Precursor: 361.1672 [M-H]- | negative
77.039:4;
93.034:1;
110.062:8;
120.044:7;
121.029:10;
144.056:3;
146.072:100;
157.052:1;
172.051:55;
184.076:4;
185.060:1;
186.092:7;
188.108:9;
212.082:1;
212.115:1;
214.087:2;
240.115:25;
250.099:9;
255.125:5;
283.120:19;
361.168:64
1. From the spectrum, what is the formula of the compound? C21H22N4O2
2. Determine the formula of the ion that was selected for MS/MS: C21H21N4O2-
3. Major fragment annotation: 240.115 C14H14N3O-, 172.051 C9H6N3O-, 146.072 C8H8N3-
4. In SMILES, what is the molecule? Cc1cn2cc(NC(=O)C3CCCCN3C(=O)c3ccccc3)ccc2n1
5. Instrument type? Bruker timsTOF Pro 2
6. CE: 40 eV
7. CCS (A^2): 195.3
